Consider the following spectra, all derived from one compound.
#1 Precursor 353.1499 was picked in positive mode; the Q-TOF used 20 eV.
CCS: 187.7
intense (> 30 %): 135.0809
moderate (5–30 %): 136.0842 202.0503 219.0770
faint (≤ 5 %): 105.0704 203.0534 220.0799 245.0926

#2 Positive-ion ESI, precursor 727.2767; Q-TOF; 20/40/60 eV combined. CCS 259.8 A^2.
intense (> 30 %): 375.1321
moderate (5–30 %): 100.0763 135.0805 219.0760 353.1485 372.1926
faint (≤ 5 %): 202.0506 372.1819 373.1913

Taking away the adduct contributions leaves 352.1426 from 353.1499 as [M+H]+; 352.1437 from 727.2767 as [2M+Na]+.
- Which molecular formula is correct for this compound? C20H20N2O4
- Main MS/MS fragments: from the [M+H]+ precursor, 245.0926 C13H13N2O3+, 219.0770 C11H11N2O3+, 202.0503 C11H8NO3+, 135.0809 C9H11O+
- Inferred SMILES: COc1ccccc1C(C)NC(=O)c1cccc(N2C(=O)CCC2=O)c1
- What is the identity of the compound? 3-(2,5-dioxopyrrolidin-1-yl)-N-[1-(2-methoxyphenyl)ethyl]benzamide
